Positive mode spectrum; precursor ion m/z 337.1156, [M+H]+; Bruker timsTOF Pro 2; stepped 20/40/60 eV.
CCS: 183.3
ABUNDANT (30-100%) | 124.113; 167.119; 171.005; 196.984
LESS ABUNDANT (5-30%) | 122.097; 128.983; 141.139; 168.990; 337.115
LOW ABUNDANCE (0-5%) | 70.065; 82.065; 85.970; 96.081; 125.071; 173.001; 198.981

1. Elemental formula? C15H20N4OS2
2. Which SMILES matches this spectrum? Cc1cc2sc(NC(=O)NC3CCN(C4CC4)CC3)nc2s1
3. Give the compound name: 1-(1-cyclopropylpiperidin-4-yl)-3-{5-methylthieno[2,3-d][1,3]thiazol-2-yl}urea
